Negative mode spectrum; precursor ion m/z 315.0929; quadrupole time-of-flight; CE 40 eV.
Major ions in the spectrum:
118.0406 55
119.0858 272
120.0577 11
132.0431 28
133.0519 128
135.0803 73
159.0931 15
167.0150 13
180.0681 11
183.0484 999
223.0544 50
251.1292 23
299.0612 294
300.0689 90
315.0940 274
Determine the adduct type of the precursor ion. [M-H]-. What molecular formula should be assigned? C15H16N4O2S. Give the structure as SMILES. CC(C)c1cccc(S(=O)(=O)Nc2nc3ccccn3n2)c1.
